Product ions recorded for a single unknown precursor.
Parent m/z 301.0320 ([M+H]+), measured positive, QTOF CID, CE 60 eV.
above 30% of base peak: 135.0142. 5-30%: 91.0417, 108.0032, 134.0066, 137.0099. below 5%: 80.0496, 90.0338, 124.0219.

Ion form [M+H]+; neutral M computed as 301.0320 - 1.0073 = 300.0247.
Of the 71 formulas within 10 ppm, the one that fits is C11H12N2O4S2 (+2.9 ppm, RDBE 7).
Candidate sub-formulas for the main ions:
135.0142 C7H5NS+, loss of C4H8NO4S
134.0066 C7H4NS+, loss of C4H9NO4S
Assigned: 2-{N-methylthieno[3,2-b]pyridine-6-sulfonamido}propanoic acid / C11H12N2O4S2 / CC(C(=O)O)N(C)S(=O)(=O)c1cnc2ccsc2c1
